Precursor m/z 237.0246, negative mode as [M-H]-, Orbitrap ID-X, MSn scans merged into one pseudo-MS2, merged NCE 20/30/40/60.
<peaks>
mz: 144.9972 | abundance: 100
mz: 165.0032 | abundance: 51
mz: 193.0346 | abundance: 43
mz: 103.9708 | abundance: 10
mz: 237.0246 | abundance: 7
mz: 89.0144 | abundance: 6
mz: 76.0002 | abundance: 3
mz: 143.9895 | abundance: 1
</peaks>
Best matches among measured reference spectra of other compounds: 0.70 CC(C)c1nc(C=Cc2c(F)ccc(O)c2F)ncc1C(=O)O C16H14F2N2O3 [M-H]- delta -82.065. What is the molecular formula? C8H9ClF2N2O2. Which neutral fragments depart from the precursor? CO2 (carbon dioxide) to 193.0346. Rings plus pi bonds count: 4. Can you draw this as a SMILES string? Cc1c(Cl)c(C(F)F)nn1C(C)C(=O)O. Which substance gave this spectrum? 2-[4-chloro-3-(difluoromethyl)-5-methyl-1H-pyrazol-1-yl]propanoic acid.
